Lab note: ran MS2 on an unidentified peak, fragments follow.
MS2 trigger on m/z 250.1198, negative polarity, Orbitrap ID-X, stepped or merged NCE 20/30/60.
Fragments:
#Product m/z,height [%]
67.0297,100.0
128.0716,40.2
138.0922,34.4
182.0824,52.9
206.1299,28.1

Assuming [M-H]-, subtracting the adduct gives 250.1198 + 1.0073 = 251.1271 Da for the neutral.
There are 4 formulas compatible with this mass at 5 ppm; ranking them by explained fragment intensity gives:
C12H17N3O3 +0.3 ppm, 61%
C9H18FN3O4 -4.2 ppm, 29%
C10H19F2N3S +1.2 ppm, 21%
Top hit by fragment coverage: C12H17N3O3 [+0.3 ppm, RDBE 6]
Peak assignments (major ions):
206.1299 C11H16N3O-, loss of carbon dioxide (CO2)
182.0824 C9H12NO3-, loss of C3H4N2
138.0922 C8H12NO-, loss of C4H4N2O2
128.0716 C6H10NO2-, loss of C6H6N2O
67.0297 C3H3N2-, loss of C9H13NO3
Confirmed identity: 2-{1-[3-(1H-pyrazol-1-yl)propanoyl]pyrrolidin-2-yl}acetic acid, C12H17N3O3, O=C(O)CC1CCCN1C(=O)CCn1cccn1
